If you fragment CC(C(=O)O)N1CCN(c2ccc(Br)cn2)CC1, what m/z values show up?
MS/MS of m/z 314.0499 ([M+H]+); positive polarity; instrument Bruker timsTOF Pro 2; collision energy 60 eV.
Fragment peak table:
Strong [>30%]: 155.945 [C5H3BrN+], 198.987 [C7H8BrN2+] | Medium [5-30%]: 119.061 [C7H7N2+], 120.068 [C7H8N2+], 172.972 [C5H6BrN2+], 184.972 [C6H6BrN2+], 196.972 [C7H6BrN2+], 225.003 [C9H10BrN2+]
